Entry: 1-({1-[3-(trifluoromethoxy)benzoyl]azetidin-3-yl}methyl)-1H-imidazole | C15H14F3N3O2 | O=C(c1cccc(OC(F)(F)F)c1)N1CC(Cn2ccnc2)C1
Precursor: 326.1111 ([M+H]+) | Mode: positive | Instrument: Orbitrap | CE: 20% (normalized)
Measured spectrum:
121.0757  2%
139.0863  2%
189.0156  9%
326.1107  100%
